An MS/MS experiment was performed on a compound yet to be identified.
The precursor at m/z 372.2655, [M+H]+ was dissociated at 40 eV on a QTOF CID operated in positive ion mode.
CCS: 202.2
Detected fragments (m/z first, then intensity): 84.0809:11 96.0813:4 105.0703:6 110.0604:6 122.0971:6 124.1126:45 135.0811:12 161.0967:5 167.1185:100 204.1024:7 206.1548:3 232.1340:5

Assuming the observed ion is [M+H]+, M is 372.2655 - 1.0073 = 371.2582 Da.
22 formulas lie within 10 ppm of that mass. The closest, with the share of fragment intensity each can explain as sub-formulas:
C19H34FN3O3 -0.5 ppm, 92%
C22H33N3O2 +2.5 ppm, 100%
C19H37N3O2S -6.5 ppm, 92%
C15H30FN9O +6.7 ppm, 95%
The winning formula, C22H33N3O2, shows a +2.5 ppm deviation and RDBE 8.
Top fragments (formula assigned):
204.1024 C12H14NO2+, loss of C10H20N2
167.1185 C9H15N2O+, loss of C13H19NO
135.0811 C9H11O+, loss of C13H23N3O
124.1126 C8H14N+, loss of C14H20N2O2
110.0604 C6H8NO+, loss of C16H26N2O
105.0703 C8H9+, loss of C14H25N3O2
84.0809 C5H10N+, loss of C17H24N2O2; tetrahydropyridinium (piperidine type)
It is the C22H33N3O2 compound drawn as Cc1ccc(C)c(OC2CCN(C(=O)NC3CCN(C4CC4)CC3)CC2)c1.
